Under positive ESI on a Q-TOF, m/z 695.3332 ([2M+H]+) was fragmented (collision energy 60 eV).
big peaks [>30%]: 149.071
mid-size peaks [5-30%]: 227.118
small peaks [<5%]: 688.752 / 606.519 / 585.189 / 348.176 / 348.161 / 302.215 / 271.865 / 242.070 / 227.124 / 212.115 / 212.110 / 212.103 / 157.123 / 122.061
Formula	C21H21N3O2
Groups	amide; methoxy; benzene ring; pyridine; indole
Smiles	COc1ccc2[nH]cc(C3=CCN(C(=O)c4ccc(C)nc4)CC3)c2c1
Name	5-methoxy-3-[1-(6-methylpyridine-3-carbonyl)-1,2,3,6-tetrahydropyridin-4-yl]-1H-indole
